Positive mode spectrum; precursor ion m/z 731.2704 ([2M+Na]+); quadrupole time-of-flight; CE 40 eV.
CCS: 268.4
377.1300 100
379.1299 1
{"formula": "C20H22N2O2S"}
